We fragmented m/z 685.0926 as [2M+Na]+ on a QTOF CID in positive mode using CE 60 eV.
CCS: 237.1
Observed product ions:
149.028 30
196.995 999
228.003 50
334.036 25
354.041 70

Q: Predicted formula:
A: C14H15F2NO2S2
